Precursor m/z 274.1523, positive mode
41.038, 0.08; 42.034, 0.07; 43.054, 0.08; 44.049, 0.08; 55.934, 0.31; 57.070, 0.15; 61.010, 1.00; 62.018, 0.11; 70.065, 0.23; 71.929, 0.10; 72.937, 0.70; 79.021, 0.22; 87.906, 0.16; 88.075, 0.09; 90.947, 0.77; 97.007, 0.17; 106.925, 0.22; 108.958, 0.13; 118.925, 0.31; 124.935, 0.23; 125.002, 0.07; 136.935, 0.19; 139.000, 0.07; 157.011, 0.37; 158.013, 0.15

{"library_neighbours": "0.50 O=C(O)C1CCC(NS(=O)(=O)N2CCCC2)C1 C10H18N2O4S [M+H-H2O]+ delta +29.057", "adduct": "[M+Na]+", "neutral_mass": "251.1634", "formula": "C13H21N3O2", "diagnostic_ions": "70.065 = pyrrolinium (proline/pyrrolidine immonium), 57.070 = butyl cation", "groups": "amide, pyrrolidine", "smiles": "CC(C)(C)c1noc(CCC(=O)N2CCCC2)n1", "instrument": "Orbitrap ID-X", "collision_energy": "NCE 60"}
